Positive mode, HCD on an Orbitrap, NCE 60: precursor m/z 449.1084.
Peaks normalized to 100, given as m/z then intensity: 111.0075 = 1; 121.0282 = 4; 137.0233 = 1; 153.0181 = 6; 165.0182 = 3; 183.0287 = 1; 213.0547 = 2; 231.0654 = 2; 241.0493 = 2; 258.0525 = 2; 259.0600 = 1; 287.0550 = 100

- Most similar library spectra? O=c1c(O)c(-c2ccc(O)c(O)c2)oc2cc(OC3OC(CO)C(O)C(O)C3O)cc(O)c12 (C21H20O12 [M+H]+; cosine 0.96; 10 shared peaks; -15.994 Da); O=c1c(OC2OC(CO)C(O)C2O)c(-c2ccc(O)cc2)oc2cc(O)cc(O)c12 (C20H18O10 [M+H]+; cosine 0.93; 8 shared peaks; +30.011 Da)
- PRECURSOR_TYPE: [M+H]+
- Calculate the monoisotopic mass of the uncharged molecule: 448.1006
- Which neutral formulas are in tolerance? C21H20O11 (+1.3 ppm), C12H26Cl2N8O2S2 (+3.1 ppm), C21H19F6O2P (-3.5 ppm), C15H29O9PS2 (+4.6 ppm); 175 CHNOPSFCl formulas within 5 ppm
- Proposed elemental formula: C21H20O11
- Major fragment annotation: 287.0550 C15H11O6+, 165.0182 C8H5O4+, 153.0181 C7H5O4+
- Which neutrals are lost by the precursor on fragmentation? C6H10O5 (an anhydrohexose) to 287.0550
- Annotated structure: O=c1c(O)c(-c2ccc(O)cc2)oc2cc(OC3OC(CO)C(O)C(O)C3O)cc(O)c12
- Where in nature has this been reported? Sedum sarmentosum, Maclura pomifera and others
